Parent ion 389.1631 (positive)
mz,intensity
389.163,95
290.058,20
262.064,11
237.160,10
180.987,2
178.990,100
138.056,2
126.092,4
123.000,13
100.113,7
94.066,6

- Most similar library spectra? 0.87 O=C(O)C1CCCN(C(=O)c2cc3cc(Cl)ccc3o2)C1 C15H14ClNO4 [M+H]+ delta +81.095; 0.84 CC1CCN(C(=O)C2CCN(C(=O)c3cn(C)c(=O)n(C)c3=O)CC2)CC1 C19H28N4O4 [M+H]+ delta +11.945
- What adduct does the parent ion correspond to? [M+H]+
- Possible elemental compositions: C21H25ClN2O3 (+1.2 ppm), C19H29FO3S2 (+4.1 ppm), C12H30ClN6O2PS (-4.9 ppm), C19H22ClFN6 (-5.2 ppm), C17H29N2O4PS (-7.1 ppm); 117 CHNOPSFCl formulas within 10 ppm
- Molecular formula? C21H25ClN2O3
- Major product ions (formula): 290.058 C15H13ClNO3+; 262.064 C14H13ClNO2+; 237.160 C13H21N2O2+; 178.990 C9H4ClO2+; 126.092 C7H12NO+; 123.000 C7H4Cl+; 100.113 C6H14N+; 94.066 C6H8N+
- SMILES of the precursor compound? O=C(c1cc2cc(Cl)ccc2o1)N1CCC(C(=O)N2CCCCCC2)CC1
- Instrument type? Bruker timsTOF Pro 2
- Collision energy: stepped 20/40/60 eV
- Collision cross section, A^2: 197.6
